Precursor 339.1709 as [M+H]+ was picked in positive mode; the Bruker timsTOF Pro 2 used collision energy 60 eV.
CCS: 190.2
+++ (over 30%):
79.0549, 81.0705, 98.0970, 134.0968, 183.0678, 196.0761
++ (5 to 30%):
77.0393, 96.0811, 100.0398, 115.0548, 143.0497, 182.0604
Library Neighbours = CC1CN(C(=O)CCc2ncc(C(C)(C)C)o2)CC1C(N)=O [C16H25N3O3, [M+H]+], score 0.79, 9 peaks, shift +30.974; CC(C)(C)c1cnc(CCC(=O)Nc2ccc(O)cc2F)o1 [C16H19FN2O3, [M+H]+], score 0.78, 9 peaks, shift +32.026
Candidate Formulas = C20H22N2O3 (+1.7 ppm), C18H27O4P (-3.2 ppm), C10H23FN8O2S (-3.7 ppm), C10H23ClF4N6 (+8.1 ppm); 44 CHNOPSFCl formulas within 10 ppm
Formula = C20H22N2O3
Fragments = 196.0761 C13H10NO+, 183.0678 C12H9NO+, 143.0497 C10H7O+, 134.0968 C9H12N+, 98.0970 C6H12N+
Groups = amide; phenol; benzene ring
Smiles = c1cc(O)cc2c(NC(=O)CCc3ncc(C(C)(C)C)o3)cccc12
